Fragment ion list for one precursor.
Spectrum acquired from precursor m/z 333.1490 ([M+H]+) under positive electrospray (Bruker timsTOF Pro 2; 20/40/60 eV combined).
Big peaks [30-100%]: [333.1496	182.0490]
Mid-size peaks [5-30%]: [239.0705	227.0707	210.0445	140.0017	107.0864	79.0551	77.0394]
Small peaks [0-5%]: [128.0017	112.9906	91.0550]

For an [M+H]+ ion, the uncharged species has mass 333.1490 - 1.0073 = 332.1417 Da.
Taking C17H21ClN4O from the 56 candidates at 10 ppm (+4.0 ppm error, RDBE 9).
Identify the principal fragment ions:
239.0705 C10H12ClN4O+, loss of C7H10
227.0707 C9H12ClN4O+, loss of C8H10
182.0490 C8H9ClN3+, loss of C9H13NO
140.0017 C5H3ClN3+, loss of C12H19NO
79.0551 C6H7+, loss of C11H15ClN4O
Parts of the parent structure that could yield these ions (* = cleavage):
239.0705 *CN(*)C(=O)c1nc(N2CCCC2)ncc1Cl
227.0707 *N(*)C(=O)c1nc(N2CCCC2)ncc1Cl
182.0490 *c1nc(N2CCCC2)ncc1Cl
Compound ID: 3-[5-chloro-2-(pyrrolidin-1-yl)pyrimidine-4-carbonyl]-3-azatricyclo[4.2.1.0,2,5]nonane; molecular formula C17H21ClN4O; SMILES O=C(c1nc(N2CCCC2)ncc1Cl)N1CC2C3CCC(C3)C21
